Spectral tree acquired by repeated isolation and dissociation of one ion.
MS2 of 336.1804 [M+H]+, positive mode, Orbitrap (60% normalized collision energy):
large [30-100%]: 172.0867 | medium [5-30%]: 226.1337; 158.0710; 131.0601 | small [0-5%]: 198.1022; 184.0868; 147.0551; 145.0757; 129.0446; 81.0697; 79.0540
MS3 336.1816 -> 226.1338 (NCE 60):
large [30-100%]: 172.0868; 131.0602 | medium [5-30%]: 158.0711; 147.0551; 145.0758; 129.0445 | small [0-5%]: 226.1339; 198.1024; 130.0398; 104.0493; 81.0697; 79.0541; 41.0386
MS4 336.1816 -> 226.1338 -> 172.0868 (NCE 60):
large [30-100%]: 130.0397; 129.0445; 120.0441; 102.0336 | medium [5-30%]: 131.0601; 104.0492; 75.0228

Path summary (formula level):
C19H22N5O+ -(C5H6N2O)-> C14H16N3+ -(C4H6)-> C10H10N3+
Formula: C19H21N5O
Smiles: Cc1cnc(OCC2CCCN(c3cnc4ccccc4n3)C2)nc1
